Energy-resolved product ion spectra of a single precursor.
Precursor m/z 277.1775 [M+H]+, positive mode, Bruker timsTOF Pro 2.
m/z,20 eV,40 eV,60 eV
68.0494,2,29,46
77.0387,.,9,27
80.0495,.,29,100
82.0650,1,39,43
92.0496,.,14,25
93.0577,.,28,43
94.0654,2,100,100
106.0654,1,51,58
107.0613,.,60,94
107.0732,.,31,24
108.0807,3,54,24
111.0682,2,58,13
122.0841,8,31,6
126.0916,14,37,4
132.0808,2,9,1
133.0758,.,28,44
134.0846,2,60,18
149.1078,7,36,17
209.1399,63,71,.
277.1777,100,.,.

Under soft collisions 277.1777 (C13H21N6O+) leads; under hard collisions 80.0495 (C5H6N+) leads.
Question: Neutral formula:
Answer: C13H20N6O
Question: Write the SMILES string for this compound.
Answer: COC1CN(CCn2cccn2)CC1c1cn(C)nn1
